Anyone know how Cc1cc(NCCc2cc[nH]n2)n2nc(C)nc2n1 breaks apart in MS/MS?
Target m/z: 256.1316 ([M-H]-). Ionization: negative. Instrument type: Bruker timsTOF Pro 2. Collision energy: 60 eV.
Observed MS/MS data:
intense (30-100%): 97.052 | moderate (5-30%): 81.045 / 106.041 / 121.051 | faint (0-5%): 107.037 / 133.052 / 162.078
